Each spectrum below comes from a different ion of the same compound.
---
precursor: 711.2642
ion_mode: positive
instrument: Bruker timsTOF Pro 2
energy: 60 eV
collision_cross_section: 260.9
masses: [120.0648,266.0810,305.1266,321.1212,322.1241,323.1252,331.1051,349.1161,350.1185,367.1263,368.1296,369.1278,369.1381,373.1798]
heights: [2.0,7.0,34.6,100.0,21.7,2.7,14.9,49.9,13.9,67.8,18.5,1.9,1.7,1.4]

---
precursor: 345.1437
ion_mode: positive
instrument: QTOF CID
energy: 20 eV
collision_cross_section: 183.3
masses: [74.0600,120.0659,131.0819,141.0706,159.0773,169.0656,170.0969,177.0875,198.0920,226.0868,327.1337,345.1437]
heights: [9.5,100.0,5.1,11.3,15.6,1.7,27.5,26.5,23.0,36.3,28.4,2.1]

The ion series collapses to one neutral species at 344.1375 from 711.2642 as [2M+Na]+, 344.1364 from 345.1437 as [M+H]+.
Formula	C18H20N2O5
Fragments	from the [2M+Na]+ precursor, 367.1263 C18H20N2NaO5+, 349.1161 C18H18N2NaO4+, 331.1051 C18H16N2NaO3+, 321.1212 C17H18N2NaO3+, 305.1266 C17H18N2NaO2+
Smiles	CC(O)(CNC(=O)CNC(=O)Cc1cccc2ccccc12)C(=O)O
